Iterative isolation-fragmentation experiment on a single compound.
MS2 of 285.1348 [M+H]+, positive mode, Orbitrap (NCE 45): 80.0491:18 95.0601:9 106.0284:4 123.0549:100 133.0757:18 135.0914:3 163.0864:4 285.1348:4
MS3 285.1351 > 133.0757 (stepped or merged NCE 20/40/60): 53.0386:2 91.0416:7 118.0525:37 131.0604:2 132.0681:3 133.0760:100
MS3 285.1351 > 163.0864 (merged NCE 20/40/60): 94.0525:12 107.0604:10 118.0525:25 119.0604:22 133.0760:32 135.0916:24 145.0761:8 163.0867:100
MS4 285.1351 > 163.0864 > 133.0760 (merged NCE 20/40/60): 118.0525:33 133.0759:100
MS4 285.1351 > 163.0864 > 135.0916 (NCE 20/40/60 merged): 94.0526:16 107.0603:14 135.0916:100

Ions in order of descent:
C15H17N4O2+ -(C7H8N2O2)-> C8H9N2+
C15H17N4O2+ -(C6H6N2O)-> C9H11N2O+ -(CH2O)-> C8H9N2+
C15H17N4O2+ -(C6H6N2O)-> C9H11N2O+ -(CO)-> C8H11N2+
1. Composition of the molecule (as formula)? C15H16N4O2
2. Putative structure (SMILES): O=C(NC1(c2ncccn2)CCOCC1)c1ccncc1
